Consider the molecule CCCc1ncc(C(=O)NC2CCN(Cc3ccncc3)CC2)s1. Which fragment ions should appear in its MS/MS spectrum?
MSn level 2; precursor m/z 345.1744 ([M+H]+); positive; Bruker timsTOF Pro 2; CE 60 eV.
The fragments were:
mz_values: [80.050,83.991,92.050,106.066,121.076,126.038,154.033,175.123]
intensity_values: [35,13,42,7,4,100,11,4]
ann: ["C5H6N+","C3H2NS+","C6H6N+","C7H8N+","C7H9N2+","C6H8NS+","C7H8NOS+","C11H15N2+"]
CCS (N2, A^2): 189.7
